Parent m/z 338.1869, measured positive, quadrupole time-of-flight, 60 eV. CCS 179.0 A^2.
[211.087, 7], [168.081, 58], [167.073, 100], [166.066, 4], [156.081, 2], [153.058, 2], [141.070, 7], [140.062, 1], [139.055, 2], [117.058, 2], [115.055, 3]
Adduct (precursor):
[M+H]+
Calc. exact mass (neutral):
337.1790
Candidate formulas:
C13H23N9S (-0.3 ppm), C11H25FN7O2P (+1.4 ppm), C20H23N3O2 (+1.8 ppm), C12H28ClN7S (-5.7 ppm); 29 CHNOPSFCl formulas within 10 ppm
Proposed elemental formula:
C20H23N3O2
SMILES:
O=C(NCc1cccc(-c2ccccn2)c1)N1CCOCC1C1CC1
